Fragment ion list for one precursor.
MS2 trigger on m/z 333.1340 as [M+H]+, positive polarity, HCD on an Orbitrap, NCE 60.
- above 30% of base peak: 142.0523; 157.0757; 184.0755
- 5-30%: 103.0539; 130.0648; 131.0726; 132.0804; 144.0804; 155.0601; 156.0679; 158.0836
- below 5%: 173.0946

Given [M+H]+, one obtains M = 333.1340 - 1.0073 = 332.1267 Da.
Mass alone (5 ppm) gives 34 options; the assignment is C19H16N4O2, error -1.8 ppm, RDBE 14.
Peak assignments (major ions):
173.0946 C10H11N3+, loss of C9H6NO2
158.0836 C10H10N2+, loss of C9H7N2O2
157.0757 C10H9N2+, loss of C9H8N2O2
156.0679 C10H8N2+, loss of C9H9N2O2
155.0601 C10H7N2+, loss of C9H10N2O2
142.0523 C9H6N2+, loss of C10H11N2O2
132.0804 C9H10N+, loss of C10H7N3O2
131.0726 C9H9N+, loss of C10H8N3O2
130.0648 C9H8N+, loss of C10H9N3O2; indolylmethyl (quinolinium)
Putative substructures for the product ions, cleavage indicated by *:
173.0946 *NN=Cc1cn(C)c2ccccc12
158.0836 *N=Cc1cn(C)c2ccccc12
157.0757 *N=Cc1cn(C)c2ccccc12
156.0679 *N=Cc1cn(C)c2ccccc12
Output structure c1ccc(C#N)c(OCC(=O)NN=Cc2cn(C)c3ccccc23)c1, formula C19H16N4O2.
